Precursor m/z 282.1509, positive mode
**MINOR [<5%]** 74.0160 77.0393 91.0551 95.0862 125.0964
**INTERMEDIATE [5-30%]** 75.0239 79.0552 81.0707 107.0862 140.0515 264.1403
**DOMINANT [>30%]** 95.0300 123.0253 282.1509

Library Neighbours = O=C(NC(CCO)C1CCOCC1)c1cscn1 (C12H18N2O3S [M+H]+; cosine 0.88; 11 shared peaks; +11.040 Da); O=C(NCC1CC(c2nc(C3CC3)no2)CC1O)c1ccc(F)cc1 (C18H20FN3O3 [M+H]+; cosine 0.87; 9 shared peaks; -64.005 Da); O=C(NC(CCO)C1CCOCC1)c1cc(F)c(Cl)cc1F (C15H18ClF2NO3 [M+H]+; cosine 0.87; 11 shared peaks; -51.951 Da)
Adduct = [M+H]+
Neutral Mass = 281.1427
Candidate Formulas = C12H21F2NO4 (-0.9 ppm), C15H20FNO3 (+3.2 ppm), C12H25Cl2N3 (+3.8 ppm), C12H24FNO3S (-8.8 ppm); 17 CHNOPSFCl formulas within 10 ppm
Formula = C15H20FNO3
Fragments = 264.1403 C15H19FNO2+; 140.0515 C7H7FNO+; 123.0253 C7H4FO+; 95.0300 C6H4F+; 81.0707 C6H9+
Rdbe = 6
Smiles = C(CCO)(NC(=O)c1ccc(F)cc1)C1CCOCC1
Instrument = Bruker timsTOF Pro 2
Collision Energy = stepped 20/40/60 eV
Ccs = 163.1
